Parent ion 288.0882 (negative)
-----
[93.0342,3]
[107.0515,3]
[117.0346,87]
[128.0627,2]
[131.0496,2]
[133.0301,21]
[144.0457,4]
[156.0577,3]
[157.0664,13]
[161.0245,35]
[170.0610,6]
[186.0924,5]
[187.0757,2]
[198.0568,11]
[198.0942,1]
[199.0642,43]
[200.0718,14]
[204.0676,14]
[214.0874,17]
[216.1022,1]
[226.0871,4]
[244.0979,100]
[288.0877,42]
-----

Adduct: [M-H]-
Formula: C15H15NO5
Fragments: 244.0979 C14H14NO3-; 214.0874 C13H12NO2-; 200.0718 C12H10NO2-; 199.0642 C12H9NO2-; 117.0346 C8H5O-
Smiles: c1oc2ccccc2c1C(=O)N1CCOC(CC(=O)O)C1
Instrument: Bruker timsTOF Pro 2
Collision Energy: 20/40/60 eV combined
Ccs: 168.5
